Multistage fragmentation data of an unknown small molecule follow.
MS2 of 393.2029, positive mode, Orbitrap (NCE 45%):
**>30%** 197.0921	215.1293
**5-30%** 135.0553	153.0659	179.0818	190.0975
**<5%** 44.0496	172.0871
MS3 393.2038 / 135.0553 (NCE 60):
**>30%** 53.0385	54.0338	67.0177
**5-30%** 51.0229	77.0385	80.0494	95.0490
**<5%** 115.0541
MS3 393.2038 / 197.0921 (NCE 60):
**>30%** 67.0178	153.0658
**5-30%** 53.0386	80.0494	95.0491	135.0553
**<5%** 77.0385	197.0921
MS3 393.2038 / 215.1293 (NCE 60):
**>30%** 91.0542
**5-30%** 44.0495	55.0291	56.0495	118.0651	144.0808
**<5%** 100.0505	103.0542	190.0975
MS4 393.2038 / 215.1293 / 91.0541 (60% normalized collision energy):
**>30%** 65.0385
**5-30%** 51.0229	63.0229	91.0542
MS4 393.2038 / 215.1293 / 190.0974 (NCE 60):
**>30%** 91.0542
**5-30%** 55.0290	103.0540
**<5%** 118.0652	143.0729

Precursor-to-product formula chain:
C21H25N6O2+, minus C14H18N4O gives C7H7N2O+
C21H25N6O2+, minus C9H10N2O2 gives C12H15N4+, minus C5H8N4 gives C7H7+
Which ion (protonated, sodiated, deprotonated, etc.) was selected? [M+H]+. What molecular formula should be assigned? C21H24N6O2. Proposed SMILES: CC1Cc2c(C(=O)N3CCn4c(Cc5ccccc5)nnc4C3)n[nH]c2C(C)O1.
